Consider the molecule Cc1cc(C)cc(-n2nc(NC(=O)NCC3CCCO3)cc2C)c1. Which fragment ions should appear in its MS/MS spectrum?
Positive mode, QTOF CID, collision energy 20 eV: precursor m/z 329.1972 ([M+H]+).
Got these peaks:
85.064 3 C5H9O+
102.091 19 C5H12NO+
202.134 39 C12H16N3+
228.113 70 C13H14N3O+
329.198 100 C18H25N4O2+
